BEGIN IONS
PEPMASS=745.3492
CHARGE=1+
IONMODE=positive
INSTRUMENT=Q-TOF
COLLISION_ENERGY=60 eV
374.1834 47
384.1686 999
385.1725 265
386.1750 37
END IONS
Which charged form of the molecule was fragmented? [2M+Na]+
Based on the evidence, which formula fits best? C22H23N3O2
Molecular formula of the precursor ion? C44H46N6NaO4+
Determine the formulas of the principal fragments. 384.1686 C22H23N3NaO2+
Unsaturation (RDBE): 13
